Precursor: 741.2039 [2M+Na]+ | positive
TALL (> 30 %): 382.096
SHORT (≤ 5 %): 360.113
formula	C21H14FN3O2
instrument	Bruker timsTOF Pro 2
collision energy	20 eV
ccs	261.8
